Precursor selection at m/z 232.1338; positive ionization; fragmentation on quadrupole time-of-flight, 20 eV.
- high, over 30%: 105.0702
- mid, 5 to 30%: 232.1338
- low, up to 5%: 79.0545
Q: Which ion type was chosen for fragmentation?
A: [M+H-H2O]+
Q: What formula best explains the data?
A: C14H19NO3
Q: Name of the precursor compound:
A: 2-[2-(3-methylphenyl)acetamido]pentanoic acid
Q: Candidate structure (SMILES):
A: CCCC(NC(=O)Cc1cccc(C)c1)C(=O)O
